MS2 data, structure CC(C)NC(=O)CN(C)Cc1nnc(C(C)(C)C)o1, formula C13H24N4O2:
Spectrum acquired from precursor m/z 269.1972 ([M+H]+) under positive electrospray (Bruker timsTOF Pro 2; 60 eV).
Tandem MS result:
72.0812 100
84.0438 8
100.0755 25
101.0691 6
Collision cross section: 170.8
